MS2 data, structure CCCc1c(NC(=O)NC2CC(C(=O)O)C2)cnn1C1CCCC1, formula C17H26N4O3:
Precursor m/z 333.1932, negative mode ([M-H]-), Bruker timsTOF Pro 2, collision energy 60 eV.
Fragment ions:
strong (>30%): 123.080 124.088 [C6H10N3-] 114.056 [C5H8NO2-]
medium (5-30%): 95.048 120.044 96.055 149.082 [C7H9N4-] 108.057 133.051
weak (<5%): 81.033 [C5H5O-]
CCS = 193.5
